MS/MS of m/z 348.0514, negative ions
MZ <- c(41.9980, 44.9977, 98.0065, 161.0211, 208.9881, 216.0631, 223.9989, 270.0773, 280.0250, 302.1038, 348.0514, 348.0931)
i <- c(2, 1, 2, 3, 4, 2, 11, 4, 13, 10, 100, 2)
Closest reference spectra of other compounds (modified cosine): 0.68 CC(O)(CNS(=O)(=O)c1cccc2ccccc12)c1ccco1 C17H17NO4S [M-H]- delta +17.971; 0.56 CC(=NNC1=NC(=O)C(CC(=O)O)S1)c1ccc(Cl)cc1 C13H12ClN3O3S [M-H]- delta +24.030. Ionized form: [M-H]-. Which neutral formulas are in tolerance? C15H7F4N5O (0.0 ppm), C11H21ClFNO4S2 (+0.6 ppm), C14H14F3NO4S (-2.5 ppm), C9H20NO9PS (-2.8 ppm); 52 CHNOPSFCl formulas within 5 ppm. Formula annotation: C14H14F3NO4S. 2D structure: CC(O)(CNS(=O)(=O)c1ccc(C(F)(F)F)cc1)c1ccco1. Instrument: Orbitrap ID-X. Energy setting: NCE 20.
